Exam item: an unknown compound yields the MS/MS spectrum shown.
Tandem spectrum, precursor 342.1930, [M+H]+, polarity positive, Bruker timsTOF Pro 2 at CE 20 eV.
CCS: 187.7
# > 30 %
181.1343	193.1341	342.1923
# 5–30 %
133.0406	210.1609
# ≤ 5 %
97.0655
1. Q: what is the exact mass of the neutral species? 341.1852
2. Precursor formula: C18H24N5O2+
3. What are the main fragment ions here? 210.1609 C11H20N3O+, 193.1341 C11H17N2O+, 181.1343 C10H17N2O+, 133.0406 C7H5N2O+
4. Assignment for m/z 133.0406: C7H5N2O+
5. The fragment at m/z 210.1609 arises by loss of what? C7H4N2O
6. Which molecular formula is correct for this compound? C18H23N5O2
7. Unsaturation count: 10
8. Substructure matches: amide; nitrile; pyrazole
9. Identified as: 5-cyano-N-{[(2R,3S)-2-(1-ethyl-1H-pyrazol-5-yl)oxan-3-yl]methyl}-2-methyl-1H-pyrrole-3-carboxamide
10. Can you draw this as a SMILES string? CCn1nccc1C1OCCCC1CNC(=O)c1cc(C#N)[nH]c1C
